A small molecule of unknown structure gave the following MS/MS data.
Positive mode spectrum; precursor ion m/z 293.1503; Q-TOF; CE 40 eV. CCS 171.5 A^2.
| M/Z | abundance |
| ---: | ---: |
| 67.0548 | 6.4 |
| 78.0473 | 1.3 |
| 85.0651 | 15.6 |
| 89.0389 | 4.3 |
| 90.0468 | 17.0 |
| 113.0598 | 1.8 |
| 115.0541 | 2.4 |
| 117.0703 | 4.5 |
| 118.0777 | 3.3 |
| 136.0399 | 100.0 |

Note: [M+H]+ assumed; M = 293.1503 - 1.0073 = 292.1430 Da.
24 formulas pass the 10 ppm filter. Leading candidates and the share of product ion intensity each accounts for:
C16H16N6 -2.1 ppm, 35%
C15H20N2O4 +2.5 ppm, 100%
C13H17FN6O -6.0 ppm, 100%
C6H19F3N8S +8.5 ppm, 93%
Rather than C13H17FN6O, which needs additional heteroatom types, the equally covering C15H20N2O4 is selected (+2.5 ppm, RDBE 7).
Which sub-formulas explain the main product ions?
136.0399 C7H6NO2+, loss of C8H15NO2
118.0777 C9H10+, loss of C6H11N2O4
117.0703 C9H9+, loss of C6H12N2O4
85.0651 C5H9O+, loss of C10H12N2O3
67.0548 C5H7+, loss of C10H14N2O4
Conclusion: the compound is CCC(NC(=O)C1CCOCC1)c1cccc([N+](=O)[O-])c1, formula C15H20N2O4.
